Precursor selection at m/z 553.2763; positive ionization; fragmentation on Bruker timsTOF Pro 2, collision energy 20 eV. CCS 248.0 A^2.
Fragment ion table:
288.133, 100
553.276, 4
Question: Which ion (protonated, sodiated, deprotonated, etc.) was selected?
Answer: [2M+Na]+
Question: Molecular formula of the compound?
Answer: C13H19N3O3
